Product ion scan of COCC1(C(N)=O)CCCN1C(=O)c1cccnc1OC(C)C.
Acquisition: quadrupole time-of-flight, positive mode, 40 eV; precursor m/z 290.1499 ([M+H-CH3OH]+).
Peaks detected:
MAJOR: [122.024 [C6H4NO2+] 110.060 [C6H8NO+]]
MODERATE: [127.087 [C6H11N2O+] 139.050 [C6H7N2O2+] 82.065 [C5H8N+] 94.030 [C5H4NO+] 203.079 248.105 [C12H14N3O3+]]
